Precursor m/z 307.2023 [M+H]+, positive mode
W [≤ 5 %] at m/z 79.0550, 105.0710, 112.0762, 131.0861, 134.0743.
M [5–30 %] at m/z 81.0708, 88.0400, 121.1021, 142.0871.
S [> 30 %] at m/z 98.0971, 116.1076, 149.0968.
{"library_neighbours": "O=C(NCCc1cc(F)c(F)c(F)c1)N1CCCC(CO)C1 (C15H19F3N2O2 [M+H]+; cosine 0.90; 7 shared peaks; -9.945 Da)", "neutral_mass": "306.1943", "formula": "C17H26N2O3", "smiles": "C(CNC(=O)N1CCCC(CO)C1)c1cc(C)c(O)c(C)c1", "instrument": "Bruker timsTOF Pro 2", "collision_energy": "40 eV", "ccs": "169.0"}
